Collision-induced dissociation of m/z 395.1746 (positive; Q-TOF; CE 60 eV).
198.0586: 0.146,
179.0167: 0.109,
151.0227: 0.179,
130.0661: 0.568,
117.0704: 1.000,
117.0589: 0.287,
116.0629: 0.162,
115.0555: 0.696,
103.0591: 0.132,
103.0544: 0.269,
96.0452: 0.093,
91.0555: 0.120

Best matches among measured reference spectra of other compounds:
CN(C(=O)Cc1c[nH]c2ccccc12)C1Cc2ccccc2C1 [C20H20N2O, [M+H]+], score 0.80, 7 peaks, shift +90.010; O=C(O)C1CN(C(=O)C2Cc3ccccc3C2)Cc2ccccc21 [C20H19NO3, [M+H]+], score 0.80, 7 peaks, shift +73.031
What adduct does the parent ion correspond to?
[M+H]+
Assigned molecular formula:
C18H26N4O4S
Main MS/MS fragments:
151.0227 C8H7OS+; 130.0661 C9H8N+; 117.0704 C9H9+; 115.0555 C9H7+; 103.0544 C8H7+
Which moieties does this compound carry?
lactam, sulfonamide, urea, benzene ring
Elucidated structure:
CN(C)S(=O)(=O)c1cccc2c1CCN(C(=O)NCC1(C)CCC(=O)N1)C2
